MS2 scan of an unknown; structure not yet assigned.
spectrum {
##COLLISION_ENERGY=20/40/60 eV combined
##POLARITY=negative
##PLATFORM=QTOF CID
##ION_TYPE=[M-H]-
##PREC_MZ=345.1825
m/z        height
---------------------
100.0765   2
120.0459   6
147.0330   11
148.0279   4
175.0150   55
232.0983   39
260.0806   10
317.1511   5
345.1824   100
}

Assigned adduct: [M-H]-. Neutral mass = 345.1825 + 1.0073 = 346.1898 Da.
Neutral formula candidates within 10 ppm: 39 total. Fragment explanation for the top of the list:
C19H26N2O4 +1.5 ppm, 100%
C17H28F2N2OS +2.1 ppm, 88%
C12H23FN8O3 +6.0 ppm, 48%
With C19H26N2O4, the peak at m/z 147.0330 becomes C8H5NO2-; with C17H28F2N2OS it stays unassigned.
On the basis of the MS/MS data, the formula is C19H26N2O4 (+1.5 ppm; 8 rings and double bonds).
Which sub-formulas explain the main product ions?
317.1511 C17H21N2O4-, loss of ethylene (C2H4)
260.0806 C13H12N2O4-, loss of C6H13
232.0983 C13H14NO3-, loss of C6H11NO
147.0330 C8H5NO2-, loss of C11H20NO2
120.0459 C7H6NO-, loss of C12H19NO3
Fragments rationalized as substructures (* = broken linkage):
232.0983 *COc1ccc(NC(=O)C2CCOCC2)cc1*
The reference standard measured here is N-[4-(2,2-dimethylpropanoyl)-3,4-dihydro-2H-1,4-benzoxazin-6-yl]oxane-4-carboxamide, C19H26N2O4, CC(C)(C)C(=O)N1CCOc2ccc(NC(=O)C3CCOCC3)cc21.
